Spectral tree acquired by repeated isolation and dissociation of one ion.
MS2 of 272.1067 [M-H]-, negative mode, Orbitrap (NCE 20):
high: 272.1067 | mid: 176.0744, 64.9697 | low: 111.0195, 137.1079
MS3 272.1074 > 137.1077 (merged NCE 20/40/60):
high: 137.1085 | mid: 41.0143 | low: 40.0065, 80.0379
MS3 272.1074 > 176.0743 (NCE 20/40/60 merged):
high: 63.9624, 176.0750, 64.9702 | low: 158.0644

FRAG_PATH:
C11H18N3O3S- -(C4H4N2O)-> C7H14NO2S-
{"formula": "C11H19N3O3S", "smiles": "Cc1onc(N)c1S(=O)(=O)NC1CCCC1(C)C"}
